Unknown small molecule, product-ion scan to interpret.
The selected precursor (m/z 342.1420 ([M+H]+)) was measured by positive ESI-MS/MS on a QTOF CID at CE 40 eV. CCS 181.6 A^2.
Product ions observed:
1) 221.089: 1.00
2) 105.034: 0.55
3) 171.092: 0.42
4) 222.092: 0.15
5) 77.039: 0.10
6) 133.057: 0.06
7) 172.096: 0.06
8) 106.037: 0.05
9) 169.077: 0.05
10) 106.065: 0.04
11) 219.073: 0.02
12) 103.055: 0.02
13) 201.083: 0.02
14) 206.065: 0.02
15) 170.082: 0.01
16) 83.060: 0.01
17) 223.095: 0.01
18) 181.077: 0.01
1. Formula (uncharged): C19H17F2N3O
2. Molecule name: N-{2-[1-(difluoromethyl)-1H-imidazol-2-yl]-1-phenylethyl}benzamide
3. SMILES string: O=C(NC(Cc1nccn1C(F)F)c1ccccc1)c1ccccc1
